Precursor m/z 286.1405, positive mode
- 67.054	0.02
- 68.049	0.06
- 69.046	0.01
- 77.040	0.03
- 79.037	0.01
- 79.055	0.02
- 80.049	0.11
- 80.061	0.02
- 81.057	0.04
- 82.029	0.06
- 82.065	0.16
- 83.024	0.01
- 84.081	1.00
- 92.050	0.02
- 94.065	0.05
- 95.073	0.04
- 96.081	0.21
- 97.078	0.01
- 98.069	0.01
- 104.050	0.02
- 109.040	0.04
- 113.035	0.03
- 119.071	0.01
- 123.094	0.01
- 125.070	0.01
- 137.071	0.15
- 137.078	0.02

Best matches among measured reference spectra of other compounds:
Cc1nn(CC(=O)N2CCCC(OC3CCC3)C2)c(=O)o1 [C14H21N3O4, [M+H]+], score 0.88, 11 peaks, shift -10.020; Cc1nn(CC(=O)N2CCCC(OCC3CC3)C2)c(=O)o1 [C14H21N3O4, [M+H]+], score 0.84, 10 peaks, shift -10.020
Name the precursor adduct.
[M+H]+
Which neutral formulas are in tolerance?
C13H15N7O (-2.1 ppm), C12H19N3O5 (+2.6 ppm), C15H18F3NO (-2.9 ppm), C10H24FN3OS2 (-4.4 ppm), C11H22F2NO3P (+9.4 ppm); 23 CHNOPSFCl formulas within 10 ppm
From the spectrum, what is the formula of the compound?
C12H19N3O5
Peak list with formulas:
96.081 C6H10N+; 84.081 C5H10N+; 82.065 C5H8N+; 82.029 C4H4NO+; 80.049 C5H6N+
What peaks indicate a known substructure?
84.081 = tetrahydropyridinium (piperidine type)
Annotated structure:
Cc1nn(CC(=O)N2CCCC(OCCO)C2)c(=O)o1
Instrument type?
Bruker timsTOF Pro 2
Which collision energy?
60 eV
Collision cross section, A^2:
158.2
